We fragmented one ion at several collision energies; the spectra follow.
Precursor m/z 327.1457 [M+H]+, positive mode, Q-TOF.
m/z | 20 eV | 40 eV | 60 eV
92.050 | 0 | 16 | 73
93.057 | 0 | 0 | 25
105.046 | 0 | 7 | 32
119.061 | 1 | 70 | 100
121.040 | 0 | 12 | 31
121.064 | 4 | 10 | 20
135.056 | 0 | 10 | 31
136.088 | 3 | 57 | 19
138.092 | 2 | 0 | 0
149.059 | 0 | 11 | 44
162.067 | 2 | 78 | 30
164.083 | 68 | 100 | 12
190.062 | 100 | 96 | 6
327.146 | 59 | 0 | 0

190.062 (C9H8N3O2+) rules the low-energy spectrum, and 119.061 (C7H7N2+) rules the high-energy one.
Write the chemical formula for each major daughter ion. 190.062 C9H8N3O2+; 164.083 C8H10N3O+; 162.067 C8H8N3O+; 149.059 C9H9O2+; 136.088 C7H10N3+; 135.056 C7H7N2O+; 121.064 C8H9O+; 119.061 C7H7N2+. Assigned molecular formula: C17H18N4O3. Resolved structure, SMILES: COc1cccc(CNC(=O)Nc2cc(-c3ccco3)nn2C)c1.
